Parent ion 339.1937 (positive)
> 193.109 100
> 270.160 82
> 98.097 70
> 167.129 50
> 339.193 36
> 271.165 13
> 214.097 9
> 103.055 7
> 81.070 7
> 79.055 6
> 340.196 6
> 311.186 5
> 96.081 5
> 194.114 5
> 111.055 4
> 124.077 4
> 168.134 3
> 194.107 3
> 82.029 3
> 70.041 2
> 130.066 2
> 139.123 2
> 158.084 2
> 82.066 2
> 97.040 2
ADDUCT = [M+H]+
NEUTRAL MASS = 338.1855
FORMULA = C18H22N6O
SMILES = N#Cc1cccc(CCNC(=O)N2CCCC(Cn3ccnn3)C2)c1
INSTRUMENT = Bruker timsTOF Pro 2
COLLISION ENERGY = stepped 20/40/60 eV
CCS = 174.7
